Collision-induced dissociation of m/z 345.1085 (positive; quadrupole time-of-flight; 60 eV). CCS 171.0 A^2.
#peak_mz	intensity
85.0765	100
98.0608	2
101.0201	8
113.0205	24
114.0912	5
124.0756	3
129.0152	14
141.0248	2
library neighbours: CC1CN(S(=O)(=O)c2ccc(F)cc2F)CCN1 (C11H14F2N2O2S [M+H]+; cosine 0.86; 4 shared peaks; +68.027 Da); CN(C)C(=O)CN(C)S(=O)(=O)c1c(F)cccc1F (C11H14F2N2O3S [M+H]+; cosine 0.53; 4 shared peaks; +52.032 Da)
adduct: [M+H]+
neutral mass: 344.1006
candidate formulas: C15H18F2N2O3S (+1.8 ppm), C16H25O2PS2 (-6.2 ppm), C7H17ClF4N6O3 (+7.4 ppm), C9H18ClF5N4O2 (-7.6 ppm); 93 CHNOPSFCl formulas within 10 ppm
formula: C15H18F2N2O3S
groups: amide, sulfonamide, benzene ring, piperazine, aryl fluoride
smiles: C=CCCC(=O)N1CCN(S(=O)(=O)c2ccc(F)cc2F)CC1
name: 1-[4-(2,4-difluorobenzenesulfonyl)piperazin-1-yl]pent-4-en-1-one
